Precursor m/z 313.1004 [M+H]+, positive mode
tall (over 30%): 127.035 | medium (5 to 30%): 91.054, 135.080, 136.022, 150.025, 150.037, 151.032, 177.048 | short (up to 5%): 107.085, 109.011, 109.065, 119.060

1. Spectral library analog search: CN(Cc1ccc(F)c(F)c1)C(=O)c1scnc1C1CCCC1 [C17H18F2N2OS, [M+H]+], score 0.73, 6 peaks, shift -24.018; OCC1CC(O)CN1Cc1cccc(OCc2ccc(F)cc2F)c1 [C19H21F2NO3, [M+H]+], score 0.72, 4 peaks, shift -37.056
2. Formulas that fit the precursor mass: C17H16N2O2S (-0.4 ppm), C9H20N4O4S2 (+1.7 ppm), C13H19ClF2O4 (-2.8 ppm); 28 CHNOPSFCl formulas within 5 ppm
3. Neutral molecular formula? C17H16N2O2S
4. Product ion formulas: 177.048 C9H9N2S+, 150.025 C7H6N2S+, 91.054 C7H7+
5. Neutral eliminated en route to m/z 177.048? C8H8O2
6. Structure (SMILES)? O(c1ccccc1C)C(C)C(=O)Nc1nc2ccccc2s1
7. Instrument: Orbitrap ID-X
8. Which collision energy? 60% (normalized)
